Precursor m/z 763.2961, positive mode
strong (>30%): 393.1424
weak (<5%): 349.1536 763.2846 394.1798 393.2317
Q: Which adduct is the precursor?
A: [2M+Na]+
Q: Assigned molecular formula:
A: C20H22N2O5
Q: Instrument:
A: Bruker timsTOF Pro 2
Q: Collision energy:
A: 20 eV
Q: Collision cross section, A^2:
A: 284.5
